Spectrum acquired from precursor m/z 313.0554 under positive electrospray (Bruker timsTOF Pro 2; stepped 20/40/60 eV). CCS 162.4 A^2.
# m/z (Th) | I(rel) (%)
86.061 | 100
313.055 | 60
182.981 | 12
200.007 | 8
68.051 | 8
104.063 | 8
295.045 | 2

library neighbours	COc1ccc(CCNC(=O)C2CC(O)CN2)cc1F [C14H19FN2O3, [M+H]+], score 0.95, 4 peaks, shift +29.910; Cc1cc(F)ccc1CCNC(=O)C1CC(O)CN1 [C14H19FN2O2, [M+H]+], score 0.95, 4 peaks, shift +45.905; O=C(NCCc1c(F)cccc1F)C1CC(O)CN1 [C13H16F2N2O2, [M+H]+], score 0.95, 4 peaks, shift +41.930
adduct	[M+H]+
formula	C13H17BrN2O2
fragments	200.007 C8H11BrN+, 182.981 C8H8Br+, 86.061 C4H8NO+
smiles	O=C(NCCc1ccc(Br)cc1)C1CC(O)CN1
